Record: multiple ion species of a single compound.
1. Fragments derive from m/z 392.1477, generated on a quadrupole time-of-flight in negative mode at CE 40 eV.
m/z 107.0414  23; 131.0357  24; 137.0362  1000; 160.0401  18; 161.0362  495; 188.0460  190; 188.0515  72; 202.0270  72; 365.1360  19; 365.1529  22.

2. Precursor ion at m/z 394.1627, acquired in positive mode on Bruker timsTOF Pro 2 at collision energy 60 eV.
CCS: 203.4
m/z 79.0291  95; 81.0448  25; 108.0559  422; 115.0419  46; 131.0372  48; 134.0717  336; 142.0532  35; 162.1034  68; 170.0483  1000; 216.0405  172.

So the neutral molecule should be 393.1550 from 392.1477 as [M-H]-; 393.1554 from 394.1627 as [M+H]+.
Neutral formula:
C19H19N7O3
Note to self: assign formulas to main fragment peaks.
from the [M-H]- precursor, 188.0460 C9H6N3O2-
Annotation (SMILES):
O=C(NC1CCN(c2ncccn2)CC1)c1cnn(-c2ccc([N+](=O)[O-])cc2)c1
